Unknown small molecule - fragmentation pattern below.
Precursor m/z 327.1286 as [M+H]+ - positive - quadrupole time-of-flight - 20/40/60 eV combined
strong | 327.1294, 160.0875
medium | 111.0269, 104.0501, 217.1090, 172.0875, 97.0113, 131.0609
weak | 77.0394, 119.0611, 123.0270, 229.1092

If [M+H]+ is correct, the neutral compound is 327.1286 - 1.0073 = 326.1213 Da.
53 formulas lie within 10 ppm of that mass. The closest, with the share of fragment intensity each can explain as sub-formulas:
C14H19FN4O2S +0.1 ppm, 100%
C17H18N4OS +3.7 ppm, 100%
C14H22N4OS2 -6.7 ppm, 100%
C14H16F2N4O3 +7.0 ppm, 100%
Explained-intensity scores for C17H18N4OS and C14H22N4OS2 are indistinguishable; the molecular formula is C17H18N4OS (+3.7 ppm, RDBE 11).
Here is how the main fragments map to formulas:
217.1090 C11H13N4O+, loss of C6H6S
172.0875 C10H10N3+, loss of C7H9NOS
160.0875 C9H10N3+, loss of C8H9NOS
111.0269 C6H7S+, loss of C11H12N4O
97.0113 C5H5S+, loss of C12H14N4O
Substructure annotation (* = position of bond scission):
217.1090 *NC(=O)Cn1nc(C)nc1-c1ccccc1
172.0875 *Cn1nc(C)nc1-c1ccccc1
160.0875 *n1nc(C)nc1-c1ccccc1
111.0269 *CCc1cccs1
All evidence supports C17H18N4OS with the connectivity C(C(=O)NCCc1cccs1)n1nc(C)nc1-c1ccccc1.
